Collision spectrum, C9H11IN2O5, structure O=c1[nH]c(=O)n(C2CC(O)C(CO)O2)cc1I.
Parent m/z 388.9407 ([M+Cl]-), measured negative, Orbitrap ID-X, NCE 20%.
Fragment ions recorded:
126.905 9
236.916 100
352.963 82
